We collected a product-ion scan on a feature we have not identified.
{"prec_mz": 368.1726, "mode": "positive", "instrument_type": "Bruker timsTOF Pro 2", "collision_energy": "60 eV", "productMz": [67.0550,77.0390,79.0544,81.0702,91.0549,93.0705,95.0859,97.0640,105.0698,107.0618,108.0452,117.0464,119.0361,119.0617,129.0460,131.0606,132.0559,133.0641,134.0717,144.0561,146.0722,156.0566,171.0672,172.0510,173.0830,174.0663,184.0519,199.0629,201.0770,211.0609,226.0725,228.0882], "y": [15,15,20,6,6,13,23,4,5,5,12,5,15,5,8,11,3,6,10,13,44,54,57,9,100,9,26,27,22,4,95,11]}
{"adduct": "[M+H]+", "neutral_mass": "367.1644", "formula": "C19H21N5O3", "smiles": "O=C(CCC1CCOCC1)Nc1ccc(-n2ncc3c(=O)[nH]cnc32)cc1"}
